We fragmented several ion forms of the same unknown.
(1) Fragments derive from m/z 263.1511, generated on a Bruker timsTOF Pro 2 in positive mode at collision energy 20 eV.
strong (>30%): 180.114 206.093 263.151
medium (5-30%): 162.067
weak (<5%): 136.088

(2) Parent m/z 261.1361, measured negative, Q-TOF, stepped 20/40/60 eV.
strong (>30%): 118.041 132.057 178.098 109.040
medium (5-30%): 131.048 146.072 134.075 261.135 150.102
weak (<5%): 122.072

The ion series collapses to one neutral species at 262.1438 from 263.1511 as [M+H]+; 262.1434 from 261.1361 as [M-H]-.
Composition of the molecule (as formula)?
C13H18N4O2
Which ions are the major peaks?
from the [M-H]- precursor, 178.098 C9H12N3O-, 150.102 C8H12N3-, 146.072 C8H8N3-, 132.057 C7H6N3-, 118.041 C6H4N3-
Structure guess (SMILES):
O=C(Nc1cccnc1N1CCOCC1)NC1CC1
